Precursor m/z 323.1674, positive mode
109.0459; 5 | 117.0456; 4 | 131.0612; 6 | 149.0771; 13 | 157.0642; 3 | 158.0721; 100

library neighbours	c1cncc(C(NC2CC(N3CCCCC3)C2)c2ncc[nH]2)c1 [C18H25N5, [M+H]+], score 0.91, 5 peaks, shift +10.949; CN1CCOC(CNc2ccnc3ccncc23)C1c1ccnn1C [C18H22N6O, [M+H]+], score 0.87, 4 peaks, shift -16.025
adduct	[M+H]+
neutral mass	322.1594
candidate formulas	C19H19FN4 (+2.3 ppm), C15H25ClF2N2O (-6.9 ppm), C9H23N8O3P (-9.2 ppm), C12H24FN4O3P (+9.7 ppm), C10H23ClN8O2 (-9.7 ppm); 33 CHNOPSFCl formulas within 10 ppm
formula	C19H19FN4
fragments	158.0721 C9H8N3+, 157.0642 C9H7N3+, 149.0771 C10H10F+, 131.0612 C8H7N2+, 117.0456 C7H5N2+, 109.0459 C7H6F+
smiles	Fc1cccc(C2(CNC(c3cccnc3)c3ncc[nH]3)CC2)c1
instrument	Bruker timsTOF Pro 2
collision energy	40 eV
ccs	177.2
